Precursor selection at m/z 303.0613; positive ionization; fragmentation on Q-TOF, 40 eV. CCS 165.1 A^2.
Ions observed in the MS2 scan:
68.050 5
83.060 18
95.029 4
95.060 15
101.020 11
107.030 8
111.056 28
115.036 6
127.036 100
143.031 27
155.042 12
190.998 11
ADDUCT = [M+H]+
FORMULA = C12H12F2N2O3S
NAME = 2,3-difluoro-4-methyl-N-[2-(1,2-oxazol-4-yl)ethyl]benzene-1-sulfonamide
SMILES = Cc1ccc(S(=O)(=O)NCCc2cnoc2)c(F)c1F
